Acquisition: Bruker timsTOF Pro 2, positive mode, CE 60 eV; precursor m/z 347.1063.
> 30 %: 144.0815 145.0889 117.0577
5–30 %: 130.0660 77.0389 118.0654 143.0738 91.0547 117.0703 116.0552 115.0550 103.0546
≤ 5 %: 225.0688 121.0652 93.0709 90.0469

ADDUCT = [M+H]+
FORMULA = C17H18N2O4S
SMILES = CC(Oc1ccccc1)C(=O)N1CCc2ccc(S(N)(=O)=O)cc21
NAME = 1-(2-phenoxypropanoyl)-2,3-dihydro-1H-indole-6-sulfonamide
